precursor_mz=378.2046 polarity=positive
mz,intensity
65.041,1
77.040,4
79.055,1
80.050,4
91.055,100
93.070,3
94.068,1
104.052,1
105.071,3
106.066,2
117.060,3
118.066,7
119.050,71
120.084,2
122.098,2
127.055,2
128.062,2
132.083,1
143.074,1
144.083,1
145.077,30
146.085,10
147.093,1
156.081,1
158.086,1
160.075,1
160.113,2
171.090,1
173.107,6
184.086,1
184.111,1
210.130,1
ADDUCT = [M+H]+
CANDIDATE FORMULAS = C17H32NO6P (+1.6 ppm), C20H23N7O (+2.4 ppm), C22H29F2NS (-4.1 ppm); 52 CHNOPSFCl formulas within 10 ppm
FORMULA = C20H23N7O
FRAGMENTS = 146.085 C9H10N2+; 145.077 C9H9N2+; 119.050 C8H7O+; 118.066 C8H8N+; 91.055 C7H7+
DIAGNOSTIC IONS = 77.040 = phenyl
SMILES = Cc1cccc(C(=O)NCC23CCCC2CN(c2ccc4nnnn4n2)C3)c1
INSTRUMENT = Bruker timsTOF Pro 2
COLLISION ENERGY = 60 eV
CCS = 186.9
